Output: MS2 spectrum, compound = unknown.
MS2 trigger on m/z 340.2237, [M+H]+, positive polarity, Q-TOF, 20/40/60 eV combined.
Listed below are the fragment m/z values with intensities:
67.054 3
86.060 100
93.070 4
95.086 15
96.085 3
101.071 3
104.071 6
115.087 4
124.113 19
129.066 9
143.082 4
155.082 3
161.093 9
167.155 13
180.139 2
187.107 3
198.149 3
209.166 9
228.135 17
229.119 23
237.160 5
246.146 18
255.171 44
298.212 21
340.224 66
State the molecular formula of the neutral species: C17H29N3O4
Proposed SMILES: COC(=O)CCNC(=O)CN1CCN(C(C)=O)C2(CCCCC2)C1
